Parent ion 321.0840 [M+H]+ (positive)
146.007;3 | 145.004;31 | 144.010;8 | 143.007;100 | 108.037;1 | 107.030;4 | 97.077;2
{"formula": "C13H18ClFN2O2S", "fragments": "107.030 C7H4F+", "smiles": "CS(=O)(=O)NC1CCCN(Cc2ccc(F)c(Cl)c2)C1", "instrument": "Bruker timsTOF Pro 2", "collision_energy": "40 eV", "ccs": "173.5"}
